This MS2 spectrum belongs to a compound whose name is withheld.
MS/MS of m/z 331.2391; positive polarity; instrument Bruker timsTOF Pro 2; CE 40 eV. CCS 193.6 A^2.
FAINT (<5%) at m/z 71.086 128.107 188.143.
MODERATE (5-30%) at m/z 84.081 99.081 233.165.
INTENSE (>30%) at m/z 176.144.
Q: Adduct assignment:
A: [M+H]+
Q: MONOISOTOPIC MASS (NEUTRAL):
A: 330.2307
Q: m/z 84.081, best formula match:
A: C5H10N+
Q: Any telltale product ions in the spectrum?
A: 84.081 = tetrahydropyridinium (piperidine type)
Q: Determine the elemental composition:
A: C20H30N2O2
Q: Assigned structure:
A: Cc1ccccc1C1CCN(C(=O)CNC(=O)CC(C)(C)C)CC1
